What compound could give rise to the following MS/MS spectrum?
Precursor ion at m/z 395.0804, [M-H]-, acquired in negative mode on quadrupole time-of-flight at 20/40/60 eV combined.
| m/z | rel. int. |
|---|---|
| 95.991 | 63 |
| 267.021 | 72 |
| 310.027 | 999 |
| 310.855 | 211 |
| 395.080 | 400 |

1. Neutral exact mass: 396.0868
2. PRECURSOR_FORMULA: C17H14F3N4O2S-
3. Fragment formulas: 310.027 C13H7F3N3OS-
4. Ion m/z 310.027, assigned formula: C13H7F3N3OS-
5. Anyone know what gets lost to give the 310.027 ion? C4H7NO
6. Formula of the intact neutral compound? C17H15F3N4O2S
7. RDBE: 11
8. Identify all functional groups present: amide; benzene ring; pyrimidine; trifluoromethyl
9. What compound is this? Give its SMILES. CC(C)NC(=O)Cc1nc2c(-c3cccc(C(F)(F)F)c3)nsc2c(=O)[nH]1
10. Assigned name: 2-{7-oxo-3-[3-(trifluoromethyl)phenyl]-6H,7H-[1,2]thiazolo[4,5-d]pyrimidin-5-yl}-N-(propan-2-yl)acetamide
